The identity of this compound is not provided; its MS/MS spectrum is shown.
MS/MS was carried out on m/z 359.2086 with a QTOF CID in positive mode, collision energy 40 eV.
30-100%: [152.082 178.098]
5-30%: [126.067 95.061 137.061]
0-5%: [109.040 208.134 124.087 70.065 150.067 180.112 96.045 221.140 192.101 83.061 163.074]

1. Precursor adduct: [M+H]+
2. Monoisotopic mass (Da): 358.2005
3. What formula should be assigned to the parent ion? C19H27N4O3+
4. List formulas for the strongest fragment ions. 208.134 C12H18NO2+; 178.098 C9H12N3O+; 152.082 C7H10N3O+; 137.061 C8H9O2+; 126.067 C5H8N3O+; 124.087 C6H10N3+; 109.040 C5H5N2O+; 95.061 C5H7N2+
5. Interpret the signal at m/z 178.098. C9H12N3O+
6. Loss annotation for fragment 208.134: C7H9N3O
7. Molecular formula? C19H26N4O3
8. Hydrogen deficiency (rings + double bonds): 9
9. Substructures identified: methoxy; tertiary amine; aniline nitrogen; benzene ring; piperazine; pyrimidine
10. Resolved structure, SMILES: C1CN(CCOc2ccccc2OCC)CCN1c1nccc(OC)n1
